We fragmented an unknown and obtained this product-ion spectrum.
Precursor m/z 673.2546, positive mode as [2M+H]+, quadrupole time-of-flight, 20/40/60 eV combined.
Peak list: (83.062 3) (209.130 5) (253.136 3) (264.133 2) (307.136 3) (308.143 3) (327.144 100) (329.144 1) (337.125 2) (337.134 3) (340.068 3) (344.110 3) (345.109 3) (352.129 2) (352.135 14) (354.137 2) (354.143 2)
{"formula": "C17H21ClN2O3", "groups": "amide; lactam; benzene ring; pyrrolidine; aryl chloride", "smiles": "CC(C)(Oc1ccc(Cl)cc1)C(=O)N1C2CCC1CC(=O)NC2", "name": "9-[2-(4-chlorophenoxy)-2-methylpropanoyl]-3,9-diazabicyclo[4.2.1]nonan-4-one"}
